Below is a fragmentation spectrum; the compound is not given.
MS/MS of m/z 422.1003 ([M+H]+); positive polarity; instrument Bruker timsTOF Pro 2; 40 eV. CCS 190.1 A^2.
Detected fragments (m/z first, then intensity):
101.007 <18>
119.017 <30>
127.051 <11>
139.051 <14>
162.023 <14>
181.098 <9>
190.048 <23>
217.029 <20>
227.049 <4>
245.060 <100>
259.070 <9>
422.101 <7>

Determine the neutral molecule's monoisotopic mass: 421.0919
Which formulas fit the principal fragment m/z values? 190.048 C8H7F3NO+, 119.017 C4H7O2S+
Which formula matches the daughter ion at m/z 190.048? C8H7F3NO+
The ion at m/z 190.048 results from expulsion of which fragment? C8H12N2O4S
Q: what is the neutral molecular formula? C16H18F3N3O5S
What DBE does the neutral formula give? 8
What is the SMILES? O=C(NCC1CS(=O)(=O)C1)NC1CCN(c2cccc(OC(F)(F)F)c2)C1=O
